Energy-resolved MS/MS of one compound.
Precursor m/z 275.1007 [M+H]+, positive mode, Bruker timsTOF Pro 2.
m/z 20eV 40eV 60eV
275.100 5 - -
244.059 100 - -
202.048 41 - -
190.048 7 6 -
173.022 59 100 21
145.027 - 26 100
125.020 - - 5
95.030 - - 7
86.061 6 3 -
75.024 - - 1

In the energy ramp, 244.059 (C11H9F3NO2+) starts as the base peak and 145.027 (C7H4F3+) ends as it.
Write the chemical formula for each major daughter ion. 244.059 C11H9F3NO2+, 202.048 C9H7F3NO+, 173.022 C8H4F3O+, 145.027 C7H4F3+. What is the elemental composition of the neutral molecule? C12H13F3N2O2. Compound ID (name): N-methyl-3-{[4-(trifluoromethyl)phenyl]formamido}propanamide. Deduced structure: CNC(=O)CCNC(=O)c1ccc(C(F)(F)F)cc1.
